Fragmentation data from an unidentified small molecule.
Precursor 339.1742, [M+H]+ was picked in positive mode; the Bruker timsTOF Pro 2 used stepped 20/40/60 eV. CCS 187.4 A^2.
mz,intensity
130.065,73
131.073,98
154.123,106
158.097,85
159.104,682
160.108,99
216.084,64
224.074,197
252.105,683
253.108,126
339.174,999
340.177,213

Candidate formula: C17H26N2O3S. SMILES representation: CCS(=O)(=O)c1ccc(N2CCCC(NC(=O)C(C)C)C2)cc1. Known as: N-{1-[4-(ethanesulfonyl)phenyl]piperidin-3-yl}-2-methylpropanamide.
